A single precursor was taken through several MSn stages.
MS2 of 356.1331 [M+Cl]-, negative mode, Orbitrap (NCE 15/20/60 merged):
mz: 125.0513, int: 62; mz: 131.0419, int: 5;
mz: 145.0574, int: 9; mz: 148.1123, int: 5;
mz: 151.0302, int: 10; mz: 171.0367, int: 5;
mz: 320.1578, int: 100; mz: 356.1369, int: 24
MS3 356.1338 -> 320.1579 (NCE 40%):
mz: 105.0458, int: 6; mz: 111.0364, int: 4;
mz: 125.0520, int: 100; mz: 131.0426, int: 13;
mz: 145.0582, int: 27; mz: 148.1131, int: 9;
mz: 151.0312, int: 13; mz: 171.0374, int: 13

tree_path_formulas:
C17H21ClF2N3O- -(ClH)-> C17H20F2N3O-
Q: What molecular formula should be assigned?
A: C17H21F2N3O
Q: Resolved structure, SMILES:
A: CCC(C)c1ccc(NC(=O)Cn2nc(C(F)F)cc2C)cc1
Q: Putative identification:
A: N-(4-sec-butylphenyl)-2-[3-(difluoromethyl)-5-methyl-1H-pyrazol-1-yl]acetamide
